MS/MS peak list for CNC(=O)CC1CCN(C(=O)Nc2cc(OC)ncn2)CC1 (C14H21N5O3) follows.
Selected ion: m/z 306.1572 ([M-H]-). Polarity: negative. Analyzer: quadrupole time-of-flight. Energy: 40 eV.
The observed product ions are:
155.1186 [100%] "C8H15N2O-"
153.1027 [7%] "C8H13N2O-"
136.0152 [4%] "C5H2N3O2-"
124.0514 [47%] "C5H6N3O-"
120.0198 [2%] "C5H2N3O-"
109.0283 [35%]
72.0457 [3%] "C3H6NO-"
